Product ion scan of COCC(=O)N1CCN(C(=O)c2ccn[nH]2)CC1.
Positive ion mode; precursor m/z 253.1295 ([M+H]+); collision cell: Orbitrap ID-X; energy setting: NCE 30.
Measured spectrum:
| mass | Int. |
| :-: | :-: |
| 84.068 | 10 |
| 95.024 | 100 |
| 99.091 | 13 |
| 113.034 | 39 |
| 116.070 | 17 |
| 138.066 | 59 |
| 159.113 | 86 |
| 193.108 | 41 |
